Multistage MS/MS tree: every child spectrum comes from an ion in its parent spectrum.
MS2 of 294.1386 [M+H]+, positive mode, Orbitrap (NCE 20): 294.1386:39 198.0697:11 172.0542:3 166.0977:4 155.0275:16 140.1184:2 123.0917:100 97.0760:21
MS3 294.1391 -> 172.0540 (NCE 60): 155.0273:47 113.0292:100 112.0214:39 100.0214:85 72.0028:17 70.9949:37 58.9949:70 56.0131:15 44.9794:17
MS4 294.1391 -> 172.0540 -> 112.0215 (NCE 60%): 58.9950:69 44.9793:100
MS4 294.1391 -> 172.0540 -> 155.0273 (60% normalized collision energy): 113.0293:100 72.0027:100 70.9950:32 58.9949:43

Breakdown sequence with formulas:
C13H20N5OS+ -(C7H10N2)-> C6H10N3OS+ -(CH4N2O)-> C5H6NS+
C13H20N5OS+ -(C7H10N2)-> C6H10N3OS+ -(H3N)-> C6H7N2OS+
What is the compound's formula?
C13H19N5OS
Assigned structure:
Cc1ncc(CNC(=O)NC(C)c2cnn(C)c2C)s1
